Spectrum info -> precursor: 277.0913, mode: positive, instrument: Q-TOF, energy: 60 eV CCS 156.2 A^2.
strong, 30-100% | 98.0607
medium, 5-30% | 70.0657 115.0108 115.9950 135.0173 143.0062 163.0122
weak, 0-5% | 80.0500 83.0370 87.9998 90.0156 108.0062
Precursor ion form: [M+H]+. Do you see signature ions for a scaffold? 70.0657 = pyrrolinium (proline/pyrrolidine immonium). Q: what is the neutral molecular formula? C10H11F3N4O2. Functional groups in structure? amide, lactam, imidazole, trifluoromethyl. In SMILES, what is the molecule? CN1CC(NC(=O)c2nc[nH]c2C(F)(F)F)CC1=O.
